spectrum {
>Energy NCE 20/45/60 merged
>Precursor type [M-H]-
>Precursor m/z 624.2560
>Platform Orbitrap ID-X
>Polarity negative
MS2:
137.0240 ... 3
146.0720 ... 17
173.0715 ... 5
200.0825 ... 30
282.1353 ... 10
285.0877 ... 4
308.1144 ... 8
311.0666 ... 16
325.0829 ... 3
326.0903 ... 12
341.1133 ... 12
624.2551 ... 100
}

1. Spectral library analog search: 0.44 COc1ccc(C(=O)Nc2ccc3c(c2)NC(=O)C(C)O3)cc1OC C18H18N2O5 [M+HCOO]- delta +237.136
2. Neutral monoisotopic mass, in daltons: 625.2649
3. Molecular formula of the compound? C33H35N7O6
4. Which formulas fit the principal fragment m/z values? 341.1133 C18H17N2O5-; 325.0829 C17H13N2O5-; 173.0715 C10H9N2O-
5. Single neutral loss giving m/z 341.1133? C15H17N5O
6. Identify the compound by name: CHMFL-BMX-078
7. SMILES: C=CC(=O)Nc1cc(Nc2ncc(C(=O)Nc3cc(NC(=O)c4cc(OC)c(OC)c(OC)c4)ccc3C)c(NC)n2)ccc1C
